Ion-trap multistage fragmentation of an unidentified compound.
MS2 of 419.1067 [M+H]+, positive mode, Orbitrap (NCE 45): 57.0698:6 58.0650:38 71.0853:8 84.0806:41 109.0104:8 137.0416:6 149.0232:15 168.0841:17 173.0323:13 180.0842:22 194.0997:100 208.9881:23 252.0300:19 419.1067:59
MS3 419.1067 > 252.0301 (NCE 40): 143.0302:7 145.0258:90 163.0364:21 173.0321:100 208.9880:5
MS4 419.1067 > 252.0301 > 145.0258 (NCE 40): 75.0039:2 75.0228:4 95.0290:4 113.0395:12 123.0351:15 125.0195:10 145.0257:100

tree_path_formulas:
C18H22F3N2O2S2+ -(C9H13NS)-> C9H9F3NO2S+ -(C2H5NO2S)-> C7H4F3+
From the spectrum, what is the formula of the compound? C18H21F3N2O2S2. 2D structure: O=S(=O)(NCCN1CCC(c2cccs2)CC1)c1ccc(C(F)(F)F)cc1.
